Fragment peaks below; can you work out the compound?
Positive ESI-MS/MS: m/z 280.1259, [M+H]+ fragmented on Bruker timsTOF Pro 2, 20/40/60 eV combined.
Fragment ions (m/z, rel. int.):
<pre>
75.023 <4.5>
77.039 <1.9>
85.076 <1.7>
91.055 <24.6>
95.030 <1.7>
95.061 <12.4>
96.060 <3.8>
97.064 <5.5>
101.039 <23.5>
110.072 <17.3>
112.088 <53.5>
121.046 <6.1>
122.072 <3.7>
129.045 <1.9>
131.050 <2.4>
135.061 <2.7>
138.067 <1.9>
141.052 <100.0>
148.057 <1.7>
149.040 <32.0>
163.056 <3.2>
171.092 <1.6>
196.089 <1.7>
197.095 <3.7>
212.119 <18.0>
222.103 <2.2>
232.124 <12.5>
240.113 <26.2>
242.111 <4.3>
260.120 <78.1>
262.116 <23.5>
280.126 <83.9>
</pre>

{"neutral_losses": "FH (hydrogen fluoride) to 260.120", "formula": "C14H15F2N3O", "smiles": "Cc1n[nH]c(NC(=O)Cc2cccc(C(F)F)c2)c1C", "name": "2-[3-(difluoromethyl)phenyl]-N-(3,4-dimethyl-1H-pyrazol-5-yl)acetamide"}
